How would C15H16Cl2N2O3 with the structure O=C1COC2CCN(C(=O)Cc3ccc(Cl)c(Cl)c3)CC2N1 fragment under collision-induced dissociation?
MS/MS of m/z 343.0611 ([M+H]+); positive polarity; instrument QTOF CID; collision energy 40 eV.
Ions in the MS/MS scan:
m/z | int [%] | annotation
70.066 | 2.7 | C4H8N+
80.050 | 2.9 | C5H6N+
82.066 | 30.8 | C5H8N+
99.092 | 2.7 | C5H11N2+
100.076 | 5.8 | C5H10NO+
128.071 | 6.5 | C6H10NO2+
139.087 | 3.4 | C7H11N2O+
157.098 | 28.8 | C7H13N2O2+
158.977 | 100.0 | C7H5Cl2+
Collision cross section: 173.3
